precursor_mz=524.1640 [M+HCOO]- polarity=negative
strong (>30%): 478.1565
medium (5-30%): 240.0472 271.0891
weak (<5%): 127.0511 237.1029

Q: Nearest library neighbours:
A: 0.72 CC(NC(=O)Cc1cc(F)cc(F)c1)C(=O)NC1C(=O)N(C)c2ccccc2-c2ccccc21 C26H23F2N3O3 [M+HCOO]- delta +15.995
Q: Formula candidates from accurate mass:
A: C26H23F2N3O4 (+0.3 ppm), C23H36Cl2FNS2 (+1.6 ppm), C21H33Cl2FN3O2P (-2.8 ppm), C25H21N9S (+3.6 ppm), C17H22F5N9S (+4.0 ppm); 143 CHNOPSFCl formulas within 5 ppm
Q: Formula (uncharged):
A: C26H23F2N3O4
Q: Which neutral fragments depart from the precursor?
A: CH2O2 (formic acid from the adduct) to 478.1565
Q: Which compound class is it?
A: Carboxylic acids and derivatives / Amino acids, peptides, and analogues
Q: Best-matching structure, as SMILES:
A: CC(NC(=O)C(O)c1cc(F)cc(F)c1)C(=O)NC1C(=O)N(C)c2ccccc2-c2ccccc21
Q: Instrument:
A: Orbitrap ID-X
Q: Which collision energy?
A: 20% (normalized)
